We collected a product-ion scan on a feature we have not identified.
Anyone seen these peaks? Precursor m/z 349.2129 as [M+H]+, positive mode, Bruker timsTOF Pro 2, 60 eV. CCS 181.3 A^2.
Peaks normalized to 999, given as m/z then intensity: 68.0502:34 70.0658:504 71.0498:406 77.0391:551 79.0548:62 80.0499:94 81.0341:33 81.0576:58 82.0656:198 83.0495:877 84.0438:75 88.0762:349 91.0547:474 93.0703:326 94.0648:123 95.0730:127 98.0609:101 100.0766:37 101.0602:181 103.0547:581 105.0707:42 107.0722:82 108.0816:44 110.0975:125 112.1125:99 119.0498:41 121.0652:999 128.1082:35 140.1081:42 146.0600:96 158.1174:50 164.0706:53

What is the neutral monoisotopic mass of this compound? 348.2049
What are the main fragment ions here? 121.0652 C8H9O+, 103.0547 C8H7+, 91.0547 C7H7+, 88.0762 C4H10NO+, 83.0495 C5H7O+, 77.0391 C6H5+, 71.0498 C4H7O+, 70.0658 C4H8N+
Diagnostic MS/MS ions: 91.0547 = benzyl/tropylium; 77.0391 = phenyl
Which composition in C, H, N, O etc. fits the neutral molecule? C19H28N2O4
Functional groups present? urea; benzene ring; morpholine
Any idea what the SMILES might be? CCOc1cccc(CCNC(=O)N2CC(C)OC3(CCOC3)C2)c1
